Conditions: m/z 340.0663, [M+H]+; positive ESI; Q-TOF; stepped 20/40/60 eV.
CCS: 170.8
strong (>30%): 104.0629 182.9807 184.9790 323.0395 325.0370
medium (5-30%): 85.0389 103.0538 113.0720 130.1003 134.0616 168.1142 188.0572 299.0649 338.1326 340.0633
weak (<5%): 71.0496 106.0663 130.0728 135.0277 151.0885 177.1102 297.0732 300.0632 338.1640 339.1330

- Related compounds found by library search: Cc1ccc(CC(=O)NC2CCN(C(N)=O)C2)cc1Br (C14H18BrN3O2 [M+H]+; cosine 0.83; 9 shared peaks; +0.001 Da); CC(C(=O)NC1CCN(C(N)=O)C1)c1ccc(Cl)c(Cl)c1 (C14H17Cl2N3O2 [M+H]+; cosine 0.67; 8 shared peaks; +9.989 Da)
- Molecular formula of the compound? C14H18BrN3O2
- Structural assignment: CC(C(=O)NC1CCN(C(N)=O)C1)c1ccc(Br)cc1
